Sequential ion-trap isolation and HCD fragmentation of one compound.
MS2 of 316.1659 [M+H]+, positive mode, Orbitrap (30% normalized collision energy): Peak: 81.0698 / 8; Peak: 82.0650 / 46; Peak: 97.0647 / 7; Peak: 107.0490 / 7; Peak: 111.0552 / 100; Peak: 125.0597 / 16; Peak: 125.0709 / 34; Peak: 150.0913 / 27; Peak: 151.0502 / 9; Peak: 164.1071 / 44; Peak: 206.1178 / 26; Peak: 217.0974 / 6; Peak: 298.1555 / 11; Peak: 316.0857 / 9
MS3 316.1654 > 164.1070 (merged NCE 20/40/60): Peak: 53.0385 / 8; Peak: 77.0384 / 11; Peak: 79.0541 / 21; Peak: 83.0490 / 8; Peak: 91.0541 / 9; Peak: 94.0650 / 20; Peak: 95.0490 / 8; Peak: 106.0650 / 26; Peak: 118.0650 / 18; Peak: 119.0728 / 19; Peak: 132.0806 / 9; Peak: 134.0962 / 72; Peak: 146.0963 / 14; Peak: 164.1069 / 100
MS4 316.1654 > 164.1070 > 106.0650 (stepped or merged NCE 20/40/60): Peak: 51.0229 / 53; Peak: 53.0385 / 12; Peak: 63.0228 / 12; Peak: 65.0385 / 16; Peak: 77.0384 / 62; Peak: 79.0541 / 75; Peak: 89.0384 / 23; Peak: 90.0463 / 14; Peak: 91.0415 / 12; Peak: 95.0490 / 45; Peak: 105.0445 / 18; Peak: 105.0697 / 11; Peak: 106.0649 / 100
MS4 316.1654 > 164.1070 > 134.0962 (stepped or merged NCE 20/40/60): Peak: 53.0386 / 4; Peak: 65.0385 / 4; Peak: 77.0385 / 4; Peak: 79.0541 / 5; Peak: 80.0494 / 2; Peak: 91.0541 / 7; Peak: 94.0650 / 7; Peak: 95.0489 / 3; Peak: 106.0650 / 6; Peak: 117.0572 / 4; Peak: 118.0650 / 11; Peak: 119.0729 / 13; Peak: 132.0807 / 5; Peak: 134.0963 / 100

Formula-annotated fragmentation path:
C17H22N3O3+ -(C7H8N2O2)-> C10H14NO+ -(C3H6O)-> C7H8N+
C17H22N3O3+ -(C7H8N2O2)-> C10H14NO+ -(CH2O)-> C9H12N+
Formula	C17H21N3O3
Name	EiM08-38832
Smiles	C(=O)(CC1(n2cccc2)CCOCC1)Nc1cccnc1OC
